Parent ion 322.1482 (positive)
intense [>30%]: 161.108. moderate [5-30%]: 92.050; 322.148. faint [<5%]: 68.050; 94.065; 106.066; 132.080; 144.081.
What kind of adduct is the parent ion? [M+H]+. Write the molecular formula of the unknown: C15H17F2N5O. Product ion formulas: 144.081 C10H10N+. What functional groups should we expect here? amide, tertiary amine, pyridine, pyrrolidine, pyrazole. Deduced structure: C(F)(F)n1cc(NC(=O)C2CCCN2Cc2ccccn2)cn1. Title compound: N-[1-(difluoromethyl)-1H-pyrazol-4-yl]-1-[(pyridin-2-yl)methyl]pyrrolidine-2-carboxamide. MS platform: Bruker timsTOF Pro 2. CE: 20/40/60 eV combined. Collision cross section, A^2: 177.0.
